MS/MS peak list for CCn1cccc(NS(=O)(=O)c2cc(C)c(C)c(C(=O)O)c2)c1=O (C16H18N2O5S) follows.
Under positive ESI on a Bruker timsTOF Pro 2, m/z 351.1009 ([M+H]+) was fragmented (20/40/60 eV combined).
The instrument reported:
{"data": [[81.0447,3,"C4H5N2+"],[82.0524,11,"C4H6N2+"],[110.0477,55,"C5H6N2O+"],[123.0558,4,"C6H7N2O+"],[138.0791,100,"C7H10N2O+"],[333.0904,12,"C16H17N2O4S+"],[351.1003,5,"C16H19N2O5S+"]]}
Ion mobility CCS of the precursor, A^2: 176.1
